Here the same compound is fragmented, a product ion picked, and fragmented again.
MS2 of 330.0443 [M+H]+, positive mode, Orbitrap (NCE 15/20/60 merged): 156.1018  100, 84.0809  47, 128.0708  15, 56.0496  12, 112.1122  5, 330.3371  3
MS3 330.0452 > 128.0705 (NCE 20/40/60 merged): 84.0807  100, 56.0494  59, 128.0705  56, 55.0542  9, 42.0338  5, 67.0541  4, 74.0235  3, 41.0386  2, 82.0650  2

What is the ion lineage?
C12H17BrN3O3+ -(C6H7BrN2O)-> C6H10NO2+
{"formula": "C12H16BrN3O3", "smiles": "O=C(OCC)N1CCCC(Oc2ncc(Br)cn2)C1"}
